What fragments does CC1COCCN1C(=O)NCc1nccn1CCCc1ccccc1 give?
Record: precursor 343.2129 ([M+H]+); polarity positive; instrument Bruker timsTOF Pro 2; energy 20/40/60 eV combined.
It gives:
m=242.1297 i=100 (C14H16N3O+) / m=199.1240 i=29 (C13H15N2+) / m=91.0554 i=18 (C7H7+) / m=343.2140 i=7 (C19H27N4O2+) / m=171.0924 i=6 / m=81.0460 i=5 (C4H5N2+) / m=95.0616 i=5 (C5H7N2+)
CCS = 183.0
